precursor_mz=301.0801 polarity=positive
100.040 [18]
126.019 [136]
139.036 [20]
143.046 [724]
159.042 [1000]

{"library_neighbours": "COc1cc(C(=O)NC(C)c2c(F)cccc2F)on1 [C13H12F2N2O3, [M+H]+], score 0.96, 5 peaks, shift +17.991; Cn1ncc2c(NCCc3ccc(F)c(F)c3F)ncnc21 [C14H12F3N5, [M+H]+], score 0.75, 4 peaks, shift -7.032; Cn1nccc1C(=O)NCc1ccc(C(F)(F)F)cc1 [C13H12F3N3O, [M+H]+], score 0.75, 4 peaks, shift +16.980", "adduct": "[M+H]+", "formula": "C13H11F3N2O3", "fragments": "159.042 C8H6F3+, 143.046 C5H7N2O3+, 126.019 C5H4NO3+", "groups": "amide; methoxy; benzene ring; aryl fluoride", "smiles": "COc1cc(C(=O)NC(C)c2cc(F)c(F)c(F)c2)on1", "name": "3-methoxy-N-[1-(3,4,5-trifluorophenyl)ethyl]-1,2-oxazole-5-carboxamide", "instrument": "Bruker timsTOF Pro 2", "collision_energy": "20 eV", "ccs": "166.0"}
